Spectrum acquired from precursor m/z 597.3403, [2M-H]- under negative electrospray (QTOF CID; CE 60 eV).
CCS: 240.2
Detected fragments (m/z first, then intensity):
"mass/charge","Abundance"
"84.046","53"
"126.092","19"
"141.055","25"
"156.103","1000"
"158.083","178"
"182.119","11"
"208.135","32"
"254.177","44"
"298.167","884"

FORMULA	C15H25NO5
SMILES	CC(C)C1OCCC1C(=O)NC1(CC(=O)O)CCOCC1
